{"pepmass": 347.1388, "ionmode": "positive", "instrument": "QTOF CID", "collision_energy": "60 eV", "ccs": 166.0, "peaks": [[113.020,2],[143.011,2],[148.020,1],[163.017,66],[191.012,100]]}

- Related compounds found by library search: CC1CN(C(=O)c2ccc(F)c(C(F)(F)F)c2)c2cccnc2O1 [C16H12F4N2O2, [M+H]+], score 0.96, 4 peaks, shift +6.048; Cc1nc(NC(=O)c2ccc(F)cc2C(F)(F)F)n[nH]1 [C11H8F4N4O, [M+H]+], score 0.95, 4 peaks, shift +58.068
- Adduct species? [M+H]+
- what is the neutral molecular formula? C16H18F4N2O2
- Precursor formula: C16H19F4N2O2+
- Structure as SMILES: NC(=O)CC1CCCN(C(=O)c2c(F)cccc2C(F)(F)F)CC1
- Chemical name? 2-{1-[2-fluoro-6-(trifluoromethyl)benzoyl]azepan-4-yl}acetamide
